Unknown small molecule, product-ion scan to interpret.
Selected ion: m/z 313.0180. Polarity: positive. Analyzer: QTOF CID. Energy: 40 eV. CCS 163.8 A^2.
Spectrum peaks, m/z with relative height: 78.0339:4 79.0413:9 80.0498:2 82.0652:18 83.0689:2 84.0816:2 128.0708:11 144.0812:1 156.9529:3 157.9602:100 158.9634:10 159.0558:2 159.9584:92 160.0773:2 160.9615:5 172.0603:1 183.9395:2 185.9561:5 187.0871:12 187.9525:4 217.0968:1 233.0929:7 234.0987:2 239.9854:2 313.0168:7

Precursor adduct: [M+H]+
What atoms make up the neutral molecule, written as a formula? C12H13BrN2O3
SMILES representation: O=C(O)C1CCN(C(=O)c2ccncc2Br)CC1
